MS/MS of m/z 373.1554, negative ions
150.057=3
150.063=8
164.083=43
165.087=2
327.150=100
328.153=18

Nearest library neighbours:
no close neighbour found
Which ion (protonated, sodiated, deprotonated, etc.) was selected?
[M+HCOO]-
Formula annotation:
C14H24N4O3S
Putative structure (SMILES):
Cn1cc(C2CN(S(=O)(=O)CC(C)(C)C)CC2C(N)=O)cn1
Which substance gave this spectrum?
(3R,4S)-1-(2,2-dimethylpropanesulfonyl)-4-(1-methyl-1H-pyrazol-4-yl)pyrrolidine-3-carboxamide
Instrument:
Bruker timsTOF Pro 2
CE:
stepped 20/40/60 eV
Collision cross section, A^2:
183.5
